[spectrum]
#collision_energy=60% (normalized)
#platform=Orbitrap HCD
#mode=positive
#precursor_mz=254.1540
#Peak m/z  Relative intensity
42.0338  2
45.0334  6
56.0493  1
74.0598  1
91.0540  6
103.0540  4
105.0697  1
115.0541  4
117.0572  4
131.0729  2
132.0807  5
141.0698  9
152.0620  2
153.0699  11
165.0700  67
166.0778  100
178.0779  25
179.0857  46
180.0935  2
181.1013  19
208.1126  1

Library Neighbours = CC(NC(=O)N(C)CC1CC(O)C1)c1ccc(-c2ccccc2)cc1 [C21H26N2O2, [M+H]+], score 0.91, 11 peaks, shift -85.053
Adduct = [M+H]+
Neutral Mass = 253.1467
Candidate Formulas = C17H19NO (+0.2 ppm), C7H17F2N7O (+1.8 ppm), C9H23N3O3S (+2.8 ppm), C14H20FNO2 (-4.3 ppm); 5 CHNOPSFCl formulas within 5 ppm
Formula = C17H19NO
Smiles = O1CCN(C)Cc2ccccc2C1c1ccccc1
Name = Nefopam
